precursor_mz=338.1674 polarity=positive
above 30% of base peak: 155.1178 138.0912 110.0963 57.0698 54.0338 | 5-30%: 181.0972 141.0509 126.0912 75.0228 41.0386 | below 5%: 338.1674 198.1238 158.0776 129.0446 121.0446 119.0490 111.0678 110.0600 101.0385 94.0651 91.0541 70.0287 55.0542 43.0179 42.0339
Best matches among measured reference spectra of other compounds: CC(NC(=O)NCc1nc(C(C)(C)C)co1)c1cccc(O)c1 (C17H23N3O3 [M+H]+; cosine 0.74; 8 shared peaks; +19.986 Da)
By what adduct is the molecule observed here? [M+H]+
Formula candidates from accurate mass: C17H21F2N3O2 (-0.2 ppm), C19H25ClFNO (-2.2 ppm), C14H28ClN3O2S (+3.1 ppm); 20 CHNOPSFCl formulas within 5 ppm
Chemical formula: C17H21F2N3O2
Precursor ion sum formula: C17H22F2N3O2+
Signature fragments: 91.0541 = benzyl/tropylium, 57.0698 = butyl cation
Identify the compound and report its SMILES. Fc1cccc(C(C)NC(=O)NCc2nc(C(C)(C)C)co2)c1F
What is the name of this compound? 3-[(4-tert-butyl-1,3-oxazol-2-yl)methyl]-1-[1-(2,3-difluorophenyl)ethyl]urea
Instrument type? Orbitrap ID-X, MSn scans merged into one pseudo-MS2
CE: stepped or merged NCE 20/30/40/60
